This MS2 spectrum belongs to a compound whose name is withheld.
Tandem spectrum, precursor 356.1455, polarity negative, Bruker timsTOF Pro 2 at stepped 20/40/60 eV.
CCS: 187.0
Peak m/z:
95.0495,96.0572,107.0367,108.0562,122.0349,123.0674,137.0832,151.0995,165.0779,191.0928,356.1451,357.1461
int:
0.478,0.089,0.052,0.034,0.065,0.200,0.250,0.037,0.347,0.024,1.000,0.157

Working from [M-H]-: M = 356.1455 + 1.0073 = 357.1528 Da.
Of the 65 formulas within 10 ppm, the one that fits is C14H18F3N7O (+0.8 ppm, RDBE 8).
Reading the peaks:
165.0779 C7H9N4O-, loss of C7H8F3N3
137.0832 C6H9N4-, loss of C8H8F3N3O
123.0674 C5H7N4-, loss of C9H10F3N3O
122.0349 C5H4N3O-, loss of C9H13F3N4
108.0562 C5H6N3-, loss of C9H11F3N4O
107.0367 C4H3N4-, loss of C10H14F3N3O
96.0572 C4H6N3-, loss of C10H11F3N4O
Fragment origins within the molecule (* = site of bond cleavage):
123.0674 *N(C)Cc1nnc(C)n1*
122.0349 *C(=O)Nc1cc(C)n(*)n1
Note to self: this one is Cc1cc(NC(=O)C2Cn3c(C)nnc3CN2C)nn1CC(F)(F)F, C14H18F3N7O.
